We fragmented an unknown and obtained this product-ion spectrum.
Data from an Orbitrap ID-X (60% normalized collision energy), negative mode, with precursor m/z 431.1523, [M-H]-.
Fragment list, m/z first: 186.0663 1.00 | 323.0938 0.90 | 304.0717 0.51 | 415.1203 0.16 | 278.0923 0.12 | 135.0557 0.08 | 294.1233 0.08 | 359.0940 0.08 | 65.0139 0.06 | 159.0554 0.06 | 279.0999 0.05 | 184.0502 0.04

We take [M-H]-, so the intact neutral weighs 431.1523 + 1.0073 = 432.1596 Da.
Mass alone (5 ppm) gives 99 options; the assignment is C24H21FN4O3, error -0.4 ppm, RDBE 16.
Main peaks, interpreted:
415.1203 C23H16FN4O3-, loss of CH4
304.0717 C17H10N3O3-, loss of C7H10FN
294.1233 C17H16N3O2-, loss of C7H4FNO
278.0923 C16H12N3O2-, loss of C8H8FNO
186.0663 C10H8N3O-, loss of C14H12FNO2
Q: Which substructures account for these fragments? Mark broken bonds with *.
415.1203 *Oc1ccc(C2C3=C(CCCC3=O)Nc3c(C(=O)Nc4ccc(F)cc4)cnn32)cc1
304.0717 *Oc1ccc(C2C3=C(CCCC3=O)Nc3c(C(*)=O)cnn32)cc1
294.1233 *c1cnn2c1NC1=C(C(=O)CCC1)C2c1ccc(OC)cc1
278.0923 *Oc1ccc(C2C3=C(CCCC3=O)Nc3c(*)cnn32)cc1
Name: N-(4-FLUOROPHENYL)-9-(4-METHOXYPHENYL)-8-OXO-4H,5H,6H,7H,8H,9H-PYRAZOLO[3,2-B]QUINAZOLINE-3-CARBOXAMIDE; Formula: C24H21FN4O3; SMILES: COc1ccc(C2C3=C(CCCC3=O)Nc3c(C(=O)Nc4ccc(F)cc4)cnn32)cc1
